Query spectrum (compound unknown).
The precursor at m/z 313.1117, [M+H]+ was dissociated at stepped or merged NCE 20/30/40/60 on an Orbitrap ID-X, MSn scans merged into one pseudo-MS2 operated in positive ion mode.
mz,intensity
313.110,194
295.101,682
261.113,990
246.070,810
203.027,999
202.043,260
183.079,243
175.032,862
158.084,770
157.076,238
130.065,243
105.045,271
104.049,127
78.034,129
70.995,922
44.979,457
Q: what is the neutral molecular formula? C16H16N4OS
Assigned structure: O=C(Cc1csc(-c2ccccn2)n1)NCCn1cccc1
